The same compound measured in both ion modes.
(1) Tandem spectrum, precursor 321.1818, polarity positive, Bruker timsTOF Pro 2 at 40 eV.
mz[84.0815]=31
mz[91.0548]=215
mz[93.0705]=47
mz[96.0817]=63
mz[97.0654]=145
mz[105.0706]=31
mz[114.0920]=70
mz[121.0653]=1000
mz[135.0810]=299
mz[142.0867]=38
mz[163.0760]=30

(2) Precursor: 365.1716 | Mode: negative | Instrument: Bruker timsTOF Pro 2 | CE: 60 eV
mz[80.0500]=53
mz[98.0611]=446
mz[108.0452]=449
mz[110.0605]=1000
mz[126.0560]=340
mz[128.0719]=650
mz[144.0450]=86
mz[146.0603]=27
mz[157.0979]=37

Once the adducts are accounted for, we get 320.1745 from 321.1818 as [M+H]+, 320.1734 from 365.1716 as [M+HCOO]-.
What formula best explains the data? C17H24N2O4. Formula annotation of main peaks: from the [M+H]+ precursor, 135.0810 C9H11O+, 121.0653 C8H9O+, 114.0920 C6H12NO+, 97.0654 C6H9O+, 91.0548 C7H7+. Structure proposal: COc1ccccc1CCC(=O)NCC1(C(N)=O)CCOCC1. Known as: 4-{[3-(2-methoxyphenyl)propanamido]methyl}oxane-4-carboxamide.
